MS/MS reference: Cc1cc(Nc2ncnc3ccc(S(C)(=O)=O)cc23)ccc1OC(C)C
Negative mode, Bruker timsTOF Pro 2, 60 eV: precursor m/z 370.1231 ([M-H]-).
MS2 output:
>30% at m/z 205.0647; 208.0513; 233.0597; 247.0751; 248.0830 [C15H10N3O-].
5-30% at m/z 220.0879 [C14H10N3-]; 222.0682; 246.0676 [C15H8N3O-].
